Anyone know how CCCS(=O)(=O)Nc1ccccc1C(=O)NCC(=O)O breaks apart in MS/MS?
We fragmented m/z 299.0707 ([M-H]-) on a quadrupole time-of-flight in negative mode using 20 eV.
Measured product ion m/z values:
255.081:999[C11H15N2O3S-] 149.072:763[C8H9N2O-] 299.071:734[C12H15N2O5S-] 193.062:274[C9H9N2O3-] 148.064:49[C8H8N2O-] 92.050:26[C6H6N-]
